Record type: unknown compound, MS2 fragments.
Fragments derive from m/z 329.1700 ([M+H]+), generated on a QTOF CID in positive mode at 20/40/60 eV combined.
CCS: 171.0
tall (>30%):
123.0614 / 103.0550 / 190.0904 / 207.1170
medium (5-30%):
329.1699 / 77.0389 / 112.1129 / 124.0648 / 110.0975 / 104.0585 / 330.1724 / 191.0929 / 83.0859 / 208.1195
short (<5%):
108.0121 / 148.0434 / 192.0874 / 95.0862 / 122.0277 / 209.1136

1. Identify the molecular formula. C16H25FN2O2S
2. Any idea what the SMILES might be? O=S(C)(=O)N1CCC(NC(C)c2cccc(F)c2)C(CC)C1
